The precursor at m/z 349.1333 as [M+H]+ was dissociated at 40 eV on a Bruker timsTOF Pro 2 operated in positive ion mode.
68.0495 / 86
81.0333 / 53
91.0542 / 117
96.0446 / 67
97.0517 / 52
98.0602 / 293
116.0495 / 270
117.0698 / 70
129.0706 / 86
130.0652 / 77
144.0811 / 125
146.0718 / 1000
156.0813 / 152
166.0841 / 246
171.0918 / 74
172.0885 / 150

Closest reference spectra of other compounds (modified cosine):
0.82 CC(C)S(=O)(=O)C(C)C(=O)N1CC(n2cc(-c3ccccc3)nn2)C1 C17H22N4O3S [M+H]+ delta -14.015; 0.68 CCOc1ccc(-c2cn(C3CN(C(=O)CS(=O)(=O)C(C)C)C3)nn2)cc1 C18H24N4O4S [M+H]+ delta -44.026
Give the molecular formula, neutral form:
C16H20N4O3S
Fragment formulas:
172.0885 C10H10N3+; 171.0918 C11H11N2+; 146.0718 C8H8N3+; 98.0602 C5H8NO+; 96.0446 C5H6NO+; 81.0333 C5H5O+; 68.0495 C4H6N+
Resolved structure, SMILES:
C1C(n2cc(-c3ccccc3)nn2)CN1C(=O)CS(=O)(=O)C(C)C
